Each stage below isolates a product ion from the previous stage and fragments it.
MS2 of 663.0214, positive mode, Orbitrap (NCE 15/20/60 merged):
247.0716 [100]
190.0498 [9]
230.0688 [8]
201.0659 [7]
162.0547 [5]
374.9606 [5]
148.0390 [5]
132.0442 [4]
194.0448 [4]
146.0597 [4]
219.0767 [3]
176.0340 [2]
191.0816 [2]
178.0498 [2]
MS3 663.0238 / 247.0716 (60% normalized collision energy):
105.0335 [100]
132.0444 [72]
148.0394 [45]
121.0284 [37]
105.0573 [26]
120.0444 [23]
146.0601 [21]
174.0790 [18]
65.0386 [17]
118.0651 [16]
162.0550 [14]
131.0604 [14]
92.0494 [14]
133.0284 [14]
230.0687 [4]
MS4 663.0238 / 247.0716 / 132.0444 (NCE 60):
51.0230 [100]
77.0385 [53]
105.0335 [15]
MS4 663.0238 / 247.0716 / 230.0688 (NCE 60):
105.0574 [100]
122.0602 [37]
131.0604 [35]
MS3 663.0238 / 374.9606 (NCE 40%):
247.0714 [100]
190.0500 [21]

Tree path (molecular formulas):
C27H23N2O10S4+, minus C15H12O6S4 gives C12H11N2O4+, minus HO gives C12H10N2O3+
adduct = [M+H]+
formula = C27H22N2O10S4
class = Benzenoids > Benzene and substituted derivatives > Diphenylethers
smiles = COc1ccc(C(=O)OC2C=COC=C3C2N2C(=O)C4SSSSC2(C(=O)N4C)C3O)cc1Oc1cc(C=O)ccc1O
name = Secoemestrin C
